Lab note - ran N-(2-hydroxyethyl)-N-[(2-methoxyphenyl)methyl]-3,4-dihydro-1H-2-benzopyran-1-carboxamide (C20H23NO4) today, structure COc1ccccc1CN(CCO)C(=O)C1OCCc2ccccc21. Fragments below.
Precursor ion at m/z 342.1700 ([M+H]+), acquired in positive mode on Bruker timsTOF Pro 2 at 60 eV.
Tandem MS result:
| m/z | rel. int. |
|---|---|
| 91.055 | 100 |
| 121.066 | 7 |
| 105.071 | 6 |
| 133.066 | 4 |
| 93.071 | 3 |
| 77.040 | 3 |
CCS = 176.3
